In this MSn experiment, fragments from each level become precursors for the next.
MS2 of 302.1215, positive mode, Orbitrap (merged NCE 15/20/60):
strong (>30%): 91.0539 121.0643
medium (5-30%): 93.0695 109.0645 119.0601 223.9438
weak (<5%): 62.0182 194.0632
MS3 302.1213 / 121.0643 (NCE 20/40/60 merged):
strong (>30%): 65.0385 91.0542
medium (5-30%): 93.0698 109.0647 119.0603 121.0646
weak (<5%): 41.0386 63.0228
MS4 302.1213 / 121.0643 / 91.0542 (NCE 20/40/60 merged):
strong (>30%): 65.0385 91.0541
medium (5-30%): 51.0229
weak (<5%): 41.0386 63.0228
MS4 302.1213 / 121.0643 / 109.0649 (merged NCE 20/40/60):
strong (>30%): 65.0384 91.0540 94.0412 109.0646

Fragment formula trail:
C17H20NO2S+, minus C9H11NOS gives C8H9O+, minus CH2O gives C7H7+
C17H20NO2S+, minus C9H11NOS gives C8H9O+, minus C gives C7H9O+
Question: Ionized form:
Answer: [M+H]+
Question: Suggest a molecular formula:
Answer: C17H19NO2S
Question: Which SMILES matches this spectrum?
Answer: COc1ccccc1CNC(=O)CSc1ccc(C)cc1
Question: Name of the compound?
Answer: N-(2-methoxybenzyl)-2-[(4-methylphenyl)sulfanyl]acetamide
